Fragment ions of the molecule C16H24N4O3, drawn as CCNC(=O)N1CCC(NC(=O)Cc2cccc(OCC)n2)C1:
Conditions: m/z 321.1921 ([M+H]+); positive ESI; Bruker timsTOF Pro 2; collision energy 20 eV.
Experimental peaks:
[87.092, 6] C4H11N2+
[113.072, 5] C5H9N2O+
[158.129, 66] C7H16N3O+
[164.071, 100] C9H10NO2+
[232.145, 4] C13H18N3O+
[250.156, 20] C13H20N3O2+
[276.135, 48] C14H18N3O3+
[321.193, 37] C16H25N4O3+
CCS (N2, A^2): 176.2
